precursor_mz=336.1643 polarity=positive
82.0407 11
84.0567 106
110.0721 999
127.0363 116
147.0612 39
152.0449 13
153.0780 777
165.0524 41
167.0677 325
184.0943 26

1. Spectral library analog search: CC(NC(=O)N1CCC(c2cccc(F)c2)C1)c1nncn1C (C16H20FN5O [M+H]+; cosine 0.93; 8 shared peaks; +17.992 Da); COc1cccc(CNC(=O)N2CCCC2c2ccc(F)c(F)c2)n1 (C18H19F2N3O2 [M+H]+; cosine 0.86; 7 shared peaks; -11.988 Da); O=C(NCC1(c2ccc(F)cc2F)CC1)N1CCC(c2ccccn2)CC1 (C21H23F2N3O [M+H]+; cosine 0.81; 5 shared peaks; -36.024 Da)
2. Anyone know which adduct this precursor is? [M+H]+
3. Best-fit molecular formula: C16H19F2N5O
4. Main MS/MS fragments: 167.0677 C10H9F2+, 165.0524 C10H7F2+, 153.0780 C6H9N4O+, 127.0363 C7H5F2+, 84.0567 C3H6N3+
5. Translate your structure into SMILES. CC(NC(=O)N1CC(Cc2ccc(F)c(F)c2)C1)c1nncn1C
6. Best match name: 3-[(3,4-difluorophenyl)methyl]-N-[1-(4-methyl-4H-1,2,4-triazol-3-yl)ethyl]azetidine-1-carboxamide
7. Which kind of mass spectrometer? Bruker timsTOF Pro 2
8. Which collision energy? 40 eV
9. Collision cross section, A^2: 170.5
